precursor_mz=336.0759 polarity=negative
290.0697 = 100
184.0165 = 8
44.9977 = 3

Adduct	[M+HCOO]-
Formula	C14H14ClN3O2
Smiles	COc1cc(Cl)ccc1C(=O)N1CCc2nc[nH]c2C1
Name	5-(4-CHLORO-2-METHOXYBENZOYL)-4,5,6,7-TETRAHYDRO-1H-IMIDAZO[4,5-C]PYRIDINE
Instrument	Orbitrap ID-X
Collision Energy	15% (normalized)
